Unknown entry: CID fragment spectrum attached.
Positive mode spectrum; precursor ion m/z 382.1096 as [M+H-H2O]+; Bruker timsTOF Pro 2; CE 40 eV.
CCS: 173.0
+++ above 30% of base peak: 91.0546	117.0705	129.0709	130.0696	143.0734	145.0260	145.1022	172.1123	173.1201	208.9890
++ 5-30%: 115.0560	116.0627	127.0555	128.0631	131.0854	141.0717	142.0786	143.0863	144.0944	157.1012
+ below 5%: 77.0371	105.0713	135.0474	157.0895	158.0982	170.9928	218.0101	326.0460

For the [M+H-H2O]+ case the neutral comes to 382.1096 + 17.0033 = 399.1129 Da.
formula_candidates=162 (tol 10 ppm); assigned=C19H20F3NO3S; error=+3.2 ppm; rdbe=9
Assign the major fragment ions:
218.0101 C8H6F2NO2S+, loss of C11H13F
208.9890 C7H4F3O2S+, loss of C12H15N
173.1201 C12H15N+, loss of C7H4F3O2S
172.1123 C12H14N+, loss of C7H5F3O2S
157.1012 C12H13+, loss of C7H6F3NO2S
145.0260 C7H4F3+, loss of C12H15NO2S
143.0734 C10H9N+, loss of C9H10F3O2S
91.0546 C7H7+, loss of C12H12F3NO2S; benzyl/tropylium
77.0371 C6H5+, loss of C13H14F3NO2S; phenyl
Structure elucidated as O=S(=O)(c1ccccc1C(F)(F)F)N(Cc1ccccc1)C(CO)C1CC1; its formula is C19H20F3NO3S.
